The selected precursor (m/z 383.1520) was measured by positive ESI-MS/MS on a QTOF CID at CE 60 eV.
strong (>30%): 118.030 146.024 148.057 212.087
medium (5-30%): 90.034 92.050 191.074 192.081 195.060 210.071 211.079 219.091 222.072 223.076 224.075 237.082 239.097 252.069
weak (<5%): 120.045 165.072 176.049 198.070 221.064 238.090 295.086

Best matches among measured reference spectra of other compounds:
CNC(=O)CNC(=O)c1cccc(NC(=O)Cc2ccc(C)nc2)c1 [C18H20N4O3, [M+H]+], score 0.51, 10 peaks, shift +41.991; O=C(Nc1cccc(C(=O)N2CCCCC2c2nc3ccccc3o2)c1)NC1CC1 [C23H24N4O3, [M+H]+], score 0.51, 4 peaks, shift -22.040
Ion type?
[M+H]+
What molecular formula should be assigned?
C20H19FN4O3
Annotate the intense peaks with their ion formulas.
239.097 C15H12FN2+; 237.082 C15H10FN2+; 219.091 C15H11N2+; 148.057 C9H7FN+; 90.034 C6H4N+
What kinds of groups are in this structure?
amide, benzene ring, indole, aryl fluoride
Report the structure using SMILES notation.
NC(=O)CCNC(=O)c1cccc(NC(=O)Cc2c[nH]c3ccc(F)cc23)c1
